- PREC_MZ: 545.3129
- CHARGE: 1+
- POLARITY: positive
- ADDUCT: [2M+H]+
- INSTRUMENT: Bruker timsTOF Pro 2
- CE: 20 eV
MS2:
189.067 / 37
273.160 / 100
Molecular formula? C16H20N2O2
Assign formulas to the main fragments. 273.160 C16H21N2O2+, 189.067 C10H9N2O2+
What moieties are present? amide; benzene ring; pyridine
Report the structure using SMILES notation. CCC(C)(CC)NC(=O)c1cc2ccccc2c(=O)[nH]1
